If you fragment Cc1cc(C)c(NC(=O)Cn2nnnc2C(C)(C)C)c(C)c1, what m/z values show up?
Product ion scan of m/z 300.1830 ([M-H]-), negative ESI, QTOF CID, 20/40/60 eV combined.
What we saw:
{"mz": [97.078, 125.084, 139.099, 272.176, 300.183], "intensity": [8, 40, 100, 5, 52]}
Collision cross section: 180.7
